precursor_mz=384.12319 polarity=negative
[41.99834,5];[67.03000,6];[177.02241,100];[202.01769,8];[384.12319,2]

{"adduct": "[M-H]-", "candidate_formulas": "C19H20ClN5O2 (-0.2 ppm), C22H21F2NOS (-1.9 ppm), C16H20F5NO4 (-2.0 ppm); 57 CHNOPSFCl formulas within 5 ppm", "formula": "C19H20ClN5O2", "diagnostic_ions": "41.99834 = cyanate", "smiles": "O=C(NC1CC(Cn2ccnc2)CC1O)c1cn[nH]c1-c1ccc(Cl)cc1", "instrument": "Orbitrap ID-X", "collision_energy": "45% (normalized)"}
